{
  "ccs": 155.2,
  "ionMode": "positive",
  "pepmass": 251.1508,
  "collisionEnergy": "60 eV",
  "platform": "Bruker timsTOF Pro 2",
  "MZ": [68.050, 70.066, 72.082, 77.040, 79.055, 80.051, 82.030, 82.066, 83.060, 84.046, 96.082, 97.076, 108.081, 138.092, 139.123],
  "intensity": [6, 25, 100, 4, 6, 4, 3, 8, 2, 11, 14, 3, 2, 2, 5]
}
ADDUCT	[M+H]+
FORMULA	C12H18N4O2
SMILES	C=CCN1CCC(N(C)Cc2nnc(C)o2)C1=O
